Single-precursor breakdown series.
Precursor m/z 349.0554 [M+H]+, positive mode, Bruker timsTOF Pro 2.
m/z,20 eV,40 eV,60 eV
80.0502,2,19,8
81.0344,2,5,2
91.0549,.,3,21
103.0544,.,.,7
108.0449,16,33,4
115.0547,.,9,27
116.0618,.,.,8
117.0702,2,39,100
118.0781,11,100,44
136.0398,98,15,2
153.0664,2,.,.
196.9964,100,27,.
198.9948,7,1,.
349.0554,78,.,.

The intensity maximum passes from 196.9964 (C9H10Br+) at low energy to 117.0702 (C9H9+) at high energy.
Formula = C16H17BrN2O2
Smiles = Cc1c(Br)cccc1CCNC(=O)c1ocnc1C1CC1
